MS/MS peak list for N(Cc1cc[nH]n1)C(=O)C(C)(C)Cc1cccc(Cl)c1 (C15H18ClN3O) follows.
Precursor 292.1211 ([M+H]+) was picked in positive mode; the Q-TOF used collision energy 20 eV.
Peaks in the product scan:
167.0631   100.0; 292.1215   34.3; 125.0161   26.2; 81.0451   18.2; 274.1109   13.8; 247.1002   4.5; 98.0718   3.0; 139.0323   2.5
Ion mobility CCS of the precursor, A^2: 160.9
